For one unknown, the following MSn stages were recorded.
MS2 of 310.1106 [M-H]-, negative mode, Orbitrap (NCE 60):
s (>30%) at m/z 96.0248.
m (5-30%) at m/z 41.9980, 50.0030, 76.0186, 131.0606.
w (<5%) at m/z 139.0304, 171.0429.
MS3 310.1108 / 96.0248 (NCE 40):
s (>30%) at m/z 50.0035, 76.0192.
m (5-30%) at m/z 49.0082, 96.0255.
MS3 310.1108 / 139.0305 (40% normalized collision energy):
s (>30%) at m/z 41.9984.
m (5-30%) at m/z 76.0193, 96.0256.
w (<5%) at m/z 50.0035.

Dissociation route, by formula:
C16H13FN5O-, minus C11H10N4O gives C5H3FN-
C16H13FN5O-, minus C7H10FN3O gives C9H3N2-
Question: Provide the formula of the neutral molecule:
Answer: C16H14FN5O
Question: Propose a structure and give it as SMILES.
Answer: Cn1cc(-c2ncccc2CNC(=O)c2cncc(F)c2)cn1
